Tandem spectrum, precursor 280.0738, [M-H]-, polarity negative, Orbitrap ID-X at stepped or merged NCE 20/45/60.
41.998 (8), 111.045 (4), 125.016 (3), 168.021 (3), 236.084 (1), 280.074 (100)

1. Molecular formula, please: C14H16ClNO3
2. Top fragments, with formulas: 168.021 C8H7ClNO-, 125.016 C7H6Cl-, 111.045 C6H7O2-, 41.998 CNO-
3. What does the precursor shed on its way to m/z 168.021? C6H8O2
4. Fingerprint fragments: 41.998 = cyanate
5. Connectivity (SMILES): Cc1ccc(C(=O)NC2CCC(C(=O)O)C2)cc1Cl
